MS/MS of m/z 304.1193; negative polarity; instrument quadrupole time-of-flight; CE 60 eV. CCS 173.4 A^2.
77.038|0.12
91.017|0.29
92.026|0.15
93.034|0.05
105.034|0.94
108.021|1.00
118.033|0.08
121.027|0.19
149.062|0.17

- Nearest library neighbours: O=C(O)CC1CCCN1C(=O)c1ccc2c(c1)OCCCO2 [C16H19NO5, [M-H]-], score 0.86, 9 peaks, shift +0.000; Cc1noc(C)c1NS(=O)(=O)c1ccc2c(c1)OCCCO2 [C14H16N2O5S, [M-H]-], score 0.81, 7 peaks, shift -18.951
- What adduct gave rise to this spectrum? [M-H]-
- Predicted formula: C16H19NO5
- Fragment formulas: 149.062 C9H9O2-, 121.027 C7H5O2-, 108.021 C6H4O2-, 105.034 C7H5O-, 93.034 C6H5O-, 92.026 C6H4O-, 91.017 C6H3O-, 77.038 C6H5-
- Rings/DBs: 8
- Functional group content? carboxylic acid; amide; benzene ring; piperidine
- Which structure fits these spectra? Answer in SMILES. O=C(O)C1CCCN(C(=O)c2ccc3c(c2)OCCCO3)C1
